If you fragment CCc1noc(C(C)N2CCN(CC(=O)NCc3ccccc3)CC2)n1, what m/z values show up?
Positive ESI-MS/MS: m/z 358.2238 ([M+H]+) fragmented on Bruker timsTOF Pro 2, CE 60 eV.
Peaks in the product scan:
68.0492 5
70.0655 12
82.0654 61
83.0610 15
84.0810 13
91.0548 56
96.0815 6
97.0766 100
110.0844 9
111.0919 12
112.1000 56
125.1080 75
Ion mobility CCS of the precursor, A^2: 196.0
